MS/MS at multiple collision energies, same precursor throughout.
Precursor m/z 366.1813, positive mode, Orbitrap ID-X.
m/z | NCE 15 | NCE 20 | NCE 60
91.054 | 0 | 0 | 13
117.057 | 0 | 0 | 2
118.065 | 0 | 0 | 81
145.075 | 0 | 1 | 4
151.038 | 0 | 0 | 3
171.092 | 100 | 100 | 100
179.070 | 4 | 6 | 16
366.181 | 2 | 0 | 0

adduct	[M+H]+
fragments	179.070 C10H11O3+, 171.092 C11H11N2+, 118.065 C8H8N+, 91.054 C7H7+
formula	C21H23N3O3
smiles	COC(=O)c1cc(CNC(C)c2ncc(-c3ccccc3)[nH]2)ccc1OC
